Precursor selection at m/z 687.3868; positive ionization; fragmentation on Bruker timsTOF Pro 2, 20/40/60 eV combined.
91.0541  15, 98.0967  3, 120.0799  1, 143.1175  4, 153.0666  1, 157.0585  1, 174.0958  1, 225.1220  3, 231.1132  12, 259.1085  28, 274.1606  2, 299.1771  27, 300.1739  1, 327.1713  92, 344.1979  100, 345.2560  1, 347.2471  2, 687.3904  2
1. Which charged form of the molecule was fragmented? [2M+H]+
2. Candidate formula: C19H25N3O3
3. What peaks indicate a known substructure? 91.0541 = benzyl/tropylium
4. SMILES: NC(=O)CN(C(=O)C1CC(=O)N(Cc2ccccc2)C1)C1CCCC1
